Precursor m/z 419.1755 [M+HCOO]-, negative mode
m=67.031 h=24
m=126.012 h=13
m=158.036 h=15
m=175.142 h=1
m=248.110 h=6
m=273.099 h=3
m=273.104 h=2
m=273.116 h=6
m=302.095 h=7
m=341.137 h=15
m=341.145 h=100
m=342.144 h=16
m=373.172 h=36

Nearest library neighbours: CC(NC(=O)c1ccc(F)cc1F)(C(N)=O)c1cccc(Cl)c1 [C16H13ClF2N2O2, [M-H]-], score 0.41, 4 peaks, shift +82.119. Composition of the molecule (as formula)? C19H26N4O2S. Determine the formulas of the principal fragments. 373.172 C19H25N4O2S-; 341.145 C18H21N4OS-; 67.031 C3H3N2-. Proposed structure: COCCn1cnnc1SCC(=O)NC(C)c1ccc2c(c1)CCCC2. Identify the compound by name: 2-{[4-(2-methoxyethyl)-4H-1,2,4-triazol-3-yl]sulfanyl}-N-[1-(5,6,7,8-tetrahydronaphthalen-2-yl)ethyl]acetamide. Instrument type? Bruker timsTOF Pro 2. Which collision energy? stepped 20/40/60 eV. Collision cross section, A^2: 200.6.
